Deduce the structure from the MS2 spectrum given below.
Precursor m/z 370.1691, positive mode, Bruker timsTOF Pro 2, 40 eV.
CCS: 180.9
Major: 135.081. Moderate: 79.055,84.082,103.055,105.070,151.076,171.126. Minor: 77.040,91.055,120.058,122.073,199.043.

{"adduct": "[M+H]+", "fragments": "171.126 C9H17NO2+, 151.076 C9H11O2+, 135.081 C9H11O+, 105.070 C8H9+, 103.055 C8H7+, 91.055 C7H7+, 84.082 C5H10N+, 79.055 C6H7+", "formula": "C18H27NO5S", "rdbe": "6", "smiles": "COc1cc(C)c(S(=O)(=O)N2CC(C)(C)OC3(CCOC3)C2)c(C)c1"}
